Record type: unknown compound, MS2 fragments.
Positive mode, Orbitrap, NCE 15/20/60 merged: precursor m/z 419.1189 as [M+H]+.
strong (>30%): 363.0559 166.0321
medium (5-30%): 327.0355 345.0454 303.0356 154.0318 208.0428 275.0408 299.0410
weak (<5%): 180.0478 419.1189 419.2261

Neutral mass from [M+H]+: 419.1189 - 1.0073 = 418.1116 Da.
Taking C21H23ClN2O3S from the 121 candidates at 5 ppm (-0.4 ppm error, RDBE 11).
Fragment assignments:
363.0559 C17H16ClN2O3S+, loss of butene (C4H8)
345.0454 C17H14ClN2O2S+, loss of C4H10O
327.0355 C17H12ClN2OS+, loss of C4H12O2
303.0356 C15H12ClN2OS+, loss of C6H12O2
208.0428 C10H10NO2S+, loss of C11H14ClNO
166.0321 C8H8NOS+, loss of C13H16ClNO2
154.0318 C7H8NOS+, loss of C14H16ClNO2
Fragment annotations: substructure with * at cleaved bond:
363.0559 *OC(=O)CC1N=C(c2ccc(Cl)cc2)c2c(sc(C)c2C)NC1=O
345.0454 *C(=O)CC1N=C(c2ccc(Cl)cc2)c2c(sc(C)c2C)NC1=O
303.0356 *C1N=C(c2ccc(Cl)cc2)c2c(sc(C)c2C)NC1=O
154.0318 *C(=O)Nc1sc(C)c(C)c1*
Annotation: Cc1sc2c(c1C)C(c1ccc(Cl)cc1)=NC(CC(=O)OC(C)(C)C)C(=O)N2, C21H23ClN2O3S
